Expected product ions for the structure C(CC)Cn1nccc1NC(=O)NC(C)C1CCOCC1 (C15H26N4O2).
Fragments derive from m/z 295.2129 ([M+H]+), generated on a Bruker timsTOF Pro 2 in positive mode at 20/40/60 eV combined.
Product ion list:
# dominant [above 30% of base peak]
84.0568 / 140.1191 / 166.0980 / 295.2137
# intermediate [5-30%]
110.0356 / 130.1234
# minor [below 5%]
113.0968
